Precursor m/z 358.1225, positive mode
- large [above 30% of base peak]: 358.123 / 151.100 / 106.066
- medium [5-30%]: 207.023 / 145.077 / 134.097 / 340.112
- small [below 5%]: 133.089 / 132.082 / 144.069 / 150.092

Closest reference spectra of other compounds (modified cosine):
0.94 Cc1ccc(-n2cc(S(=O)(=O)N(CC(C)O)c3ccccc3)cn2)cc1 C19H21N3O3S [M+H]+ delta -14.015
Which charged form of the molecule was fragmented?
[M+H]+
Which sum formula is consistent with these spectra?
C18H19N3O3S
MS2 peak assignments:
151.100 C9H13NO+, 145.077 C9H9N2+, 106.066 C7H8N+
Functional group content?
alcohol, aniline nitrogen, sulfonamide, benzene ring, pyrazole
Molecular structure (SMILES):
CC(O)CN(c1ccccc1)S(=O)(=O)c1cnn(-c2ccccc2)c1
Which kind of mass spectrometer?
Bruker timsTOF Pro 2
CE:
20 eV
Collision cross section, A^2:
185.0
